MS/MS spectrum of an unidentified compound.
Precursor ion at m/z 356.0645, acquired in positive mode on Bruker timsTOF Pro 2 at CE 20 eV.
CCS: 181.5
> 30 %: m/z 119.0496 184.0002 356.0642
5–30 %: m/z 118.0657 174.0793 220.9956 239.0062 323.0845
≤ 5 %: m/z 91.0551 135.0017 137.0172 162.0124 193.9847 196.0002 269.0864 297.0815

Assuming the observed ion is [M+H]+, M is 356.0645 - 1.0073 = 355.0572 Da.
Candidate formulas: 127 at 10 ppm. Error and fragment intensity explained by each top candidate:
C13H14FN5O2S2 -0.2 ppm, 100%
C14H18N3O2PS2 -1.6 ppm, 100%
C15H18ClN3OS2 -2.1 ppm, 100%
C17H19Cl2NOS +2.2 ppm, 100%
C16H13N5OS2 +3.0 ppm, 100%
Candidate C16H13N5OS2 preferred (+3.0 ppm, RDBE 13); candidates such as C13H14FN5O2S2 achieve the same coverage only with more heteroatom kinds.
Observed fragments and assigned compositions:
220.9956 C8H5N4S2+, loss of C8H9NO
196.0002 C7H6N3S2+, loss of C9H8N2O
193.9847 C7H4N3S2+, loss of C9H10N2O
184.0002 C6H6N3S2+, loss of C10H8N2O
Which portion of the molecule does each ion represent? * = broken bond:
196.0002 *CSc1nc(N)c2ccsc2n1
193.9847 *CSc1nc(N)c2ccsc2n1
184.0002 *Sc1nc(N)c2ccsc2n1
With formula C16H13N5OS2, the structure that explains the spectrum is n1c(SCc2noc(-c3cccc(C)c3)n2)nc2sccc2c1N.
